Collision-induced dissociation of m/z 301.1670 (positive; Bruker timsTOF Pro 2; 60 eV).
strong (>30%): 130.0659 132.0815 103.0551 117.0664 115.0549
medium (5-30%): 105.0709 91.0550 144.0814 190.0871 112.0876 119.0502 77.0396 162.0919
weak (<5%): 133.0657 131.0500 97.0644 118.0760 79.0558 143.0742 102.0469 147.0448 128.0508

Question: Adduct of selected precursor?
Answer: [M+H]+
Question: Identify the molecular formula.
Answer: C16H20N4O2
Question: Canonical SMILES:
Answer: CCc1nnc(CN2Cc3ccccc3C(C(=O)O)C2)n1C
